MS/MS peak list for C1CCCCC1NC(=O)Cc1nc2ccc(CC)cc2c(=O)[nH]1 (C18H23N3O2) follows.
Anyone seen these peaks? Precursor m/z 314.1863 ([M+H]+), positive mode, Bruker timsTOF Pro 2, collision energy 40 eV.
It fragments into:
m/z	height (%)	assignment
148.0770	3
157.0769	32	C10H9N2+
158.0608	16	C10H8NO+
160.0764	13
172.0768	7	C11H10NO+
174.0792	4	C10H10N2O+
187.0871	100	C11H11N2O+
189.1030	22	C11H13N2O+
214.0983	31	C12H12N3O+
215.0820	26	C12H11N2O2+
232.1083	3	C12H14N3O2+
